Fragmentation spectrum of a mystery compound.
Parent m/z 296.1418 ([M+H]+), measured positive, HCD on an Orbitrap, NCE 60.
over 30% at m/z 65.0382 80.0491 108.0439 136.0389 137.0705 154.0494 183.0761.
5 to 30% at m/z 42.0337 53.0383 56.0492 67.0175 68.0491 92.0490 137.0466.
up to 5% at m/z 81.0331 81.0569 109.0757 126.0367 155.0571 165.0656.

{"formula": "C14H21N3O2S", "smiles": "Cc1nn(C)c(=O)c(C(=O)N2CC(C)SC(C)C2)c1C"}
